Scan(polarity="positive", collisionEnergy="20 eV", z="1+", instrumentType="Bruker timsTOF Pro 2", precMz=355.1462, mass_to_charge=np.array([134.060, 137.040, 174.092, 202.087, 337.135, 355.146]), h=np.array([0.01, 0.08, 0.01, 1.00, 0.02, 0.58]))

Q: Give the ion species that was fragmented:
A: [M+H]+
Q: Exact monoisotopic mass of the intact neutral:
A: 354.1380
Q: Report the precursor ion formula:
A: C20H20FN2O3+
Q: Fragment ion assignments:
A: 137.040 C8H6FO+
Q: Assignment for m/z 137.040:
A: C8H6FO+
Q: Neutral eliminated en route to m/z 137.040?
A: C12H14N2O2
Q: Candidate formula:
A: C20H19FN2O3
Q: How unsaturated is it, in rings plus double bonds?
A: 12
Q: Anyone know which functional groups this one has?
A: amide; methoxy; benzene ring; aryl fluoride
Q: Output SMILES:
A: c1ccc(C(=O)NCCc2coc(-c3ccc(OC)cc3)n2)c(C)c1F
Q: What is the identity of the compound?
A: 3-fluoro-N-{2-[2-(4-methoxyphenyl)-1,3-oxazol-4-yl]ethyl}-2-methylbenzamide
